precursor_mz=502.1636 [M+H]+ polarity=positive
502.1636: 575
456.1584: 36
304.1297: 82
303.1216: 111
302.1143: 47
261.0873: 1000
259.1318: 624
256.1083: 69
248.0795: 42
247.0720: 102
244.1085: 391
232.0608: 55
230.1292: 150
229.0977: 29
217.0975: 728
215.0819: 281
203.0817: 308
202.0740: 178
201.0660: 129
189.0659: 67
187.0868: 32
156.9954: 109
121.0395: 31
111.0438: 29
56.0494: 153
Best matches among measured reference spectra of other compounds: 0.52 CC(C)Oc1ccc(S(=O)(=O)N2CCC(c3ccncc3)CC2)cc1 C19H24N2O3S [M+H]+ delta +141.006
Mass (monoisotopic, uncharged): 501.1570
Which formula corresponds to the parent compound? C24H27N3O7S
Which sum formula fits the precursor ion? C24H28N3O7S+
Mass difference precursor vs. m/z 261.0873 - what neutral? C11H15NO3S
Translate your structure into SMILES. CC(C)Oc1ccc(S(=O)(=O)N2CCN(c3ccc(-c4ncco4)c(OCC(=O)O)c3)CC2)cc1
Identify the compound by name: Asapiprant
Instrument: Orbitrap ID-X
Energy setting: merged NCE 20/45/60
